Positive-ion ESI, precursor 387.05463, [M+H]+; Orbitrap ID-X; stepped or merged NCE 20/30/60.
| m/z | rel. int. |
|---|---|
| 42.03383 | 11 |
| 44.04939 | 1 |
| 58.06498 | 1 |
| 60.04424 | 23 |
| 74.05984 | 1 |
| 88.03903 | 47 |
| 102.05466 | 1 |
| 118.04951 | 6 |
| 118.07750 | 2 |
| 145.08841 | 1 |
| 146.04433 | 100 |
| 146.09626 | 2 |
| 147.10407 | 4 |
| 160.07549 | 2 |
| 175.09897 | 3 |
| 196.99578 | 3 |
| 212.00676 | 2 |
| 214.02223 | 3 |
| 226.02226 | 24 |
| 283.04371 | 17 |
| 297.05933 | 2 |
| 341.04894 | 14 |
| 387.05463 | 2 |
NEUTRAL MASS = 386.0477
PRECURSOR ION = C15H20BrN2O5+
FRAGMENTS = 283.04371 C12H16BrN2O+, 226.02226 C10H13BrN+, 146.04433 C5H8NO4+, 88.03903 C3H6NO2+, 60.04424 C2H6NO+
FORMULA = C15H19BrN2O5
RDBE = 7
CLASS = Amino acids, peptides, and analogues
GROUPS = carboxylic acid; amide; tertiary amine; benzene ring; aryl bromide
NAME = Mebrofenin
SMILES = Cc1cc(C)c(NC(=O)CN(CC(=O)O)CC(=O)O)c(C)c1Br
